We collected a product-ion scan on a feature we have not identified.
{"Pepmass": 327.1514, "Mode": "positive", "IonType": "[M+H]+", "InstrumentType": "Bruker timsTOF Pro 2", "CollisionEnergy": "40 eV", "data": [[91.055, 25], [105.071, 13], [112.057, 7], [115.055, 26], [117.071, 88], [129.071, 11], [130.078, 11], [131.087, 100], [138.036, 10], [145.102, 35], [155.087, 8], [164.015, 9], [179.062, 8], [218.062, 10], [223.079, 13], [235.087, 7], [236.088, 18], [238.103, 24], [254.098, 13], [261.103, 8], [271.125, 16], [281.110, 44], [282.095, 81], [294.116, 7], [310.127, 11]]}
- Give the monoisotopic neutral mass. 326.1431
- Annotate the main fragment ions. 282.095 C17H13FNO2+; 281.110 C17H14FN2O+; 238.103 C16H13FN+
- What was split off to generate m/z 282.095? C2H7N
- Assigned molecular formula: C19H19FN2O2
- Record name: 2-fluoro-5-[1-(2-methylphenyl)cyclobutaneamido]benzamide
- SMILES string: Cc1ccccc1C1(C(=O)Nc2ccc(F)c(C(N)=O)c2)CCC1
